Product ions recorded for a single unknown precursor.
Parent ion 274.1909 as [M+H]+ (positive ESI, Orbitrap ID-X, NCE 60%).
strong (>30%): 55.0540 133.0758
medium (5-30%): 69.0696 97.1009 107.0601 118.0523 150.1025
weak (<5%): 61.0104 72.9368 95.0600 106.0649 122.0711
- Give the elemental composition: C16H23N3O
- Can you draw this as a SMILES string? CC1(C)CCC(C(=O)NC2(c3ncccn3)CCC2)C1
